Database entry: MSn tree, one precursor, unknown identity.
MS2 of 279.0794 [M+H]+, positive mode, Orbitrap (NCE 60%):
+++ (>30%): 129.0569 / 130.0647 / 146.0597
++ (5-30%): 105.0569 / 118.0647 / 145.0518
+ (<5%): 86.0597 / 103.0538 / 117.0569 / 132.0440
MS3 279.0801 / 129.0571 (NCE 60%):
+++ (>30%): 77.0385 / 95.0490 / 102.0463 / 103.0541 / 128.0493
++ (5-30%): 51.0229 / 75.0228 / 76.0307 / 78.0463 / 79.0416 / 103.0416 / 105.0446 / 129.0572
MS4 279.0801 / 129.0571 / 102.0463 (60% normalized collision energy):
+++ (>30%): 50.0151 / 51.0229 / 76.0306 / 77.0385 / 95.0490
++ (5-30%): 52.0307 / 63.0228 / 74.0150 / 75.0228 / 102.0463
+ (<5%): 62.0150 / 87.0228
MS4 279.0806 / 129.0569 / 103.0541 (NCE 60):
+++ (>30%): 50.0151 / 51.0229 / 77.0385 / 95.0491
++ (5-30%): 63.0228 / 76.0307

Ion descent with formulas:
C13H15N2O3S+, minus C4H8NO3S gives C9H7N+, minus CHN gives C8H6+
C13H15N2O3S+, minus C4H8NO3S gives C9H7N+, minus CN gives C8H7+
{"formula": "C13H14N2O3S", "smiles": "O=S(=O)(c1cccc2cnccc12)N1CCOCC1"}
